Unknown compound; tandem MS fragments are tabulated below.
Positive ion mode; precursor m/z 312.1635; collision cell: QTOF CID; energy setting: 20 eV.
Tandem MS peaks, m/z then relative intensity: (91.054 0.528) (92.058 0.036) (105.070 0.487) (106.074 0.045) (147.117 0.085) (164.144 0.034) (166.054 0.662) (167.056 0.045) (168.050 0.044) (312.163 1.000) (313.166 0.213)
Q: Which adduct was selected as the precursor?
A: [M+H]+
Q: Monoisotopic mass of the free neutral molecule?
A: 311.1555
Q: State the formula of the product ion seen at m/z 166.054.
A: C5H12NO3S+
Q: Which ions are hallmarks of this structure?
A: 91.054 = benzyl/tropylium
Q: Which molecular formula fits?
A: C16H25NO3S
Q: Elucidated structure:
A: c1ccccc1CC(C)(C)CNC(=O)CS(=O)(=O)CCC
